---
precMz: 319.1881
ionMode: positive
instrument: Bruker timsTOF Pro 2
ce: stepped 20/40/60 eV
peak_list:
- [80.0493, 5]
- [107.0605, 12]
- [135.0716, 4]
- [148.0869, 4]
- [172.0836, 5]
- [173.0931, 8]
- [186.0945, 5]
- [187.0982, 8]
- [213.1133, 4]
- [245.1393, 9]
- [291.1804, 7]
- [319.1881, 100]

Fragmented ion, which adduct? [M+H]+. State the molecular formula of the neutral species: C15H22N6O2. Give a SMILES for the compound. CCOCc1nc(C)cc(N2CC(OC)C(c3c[nH]nn3)C2)n1.
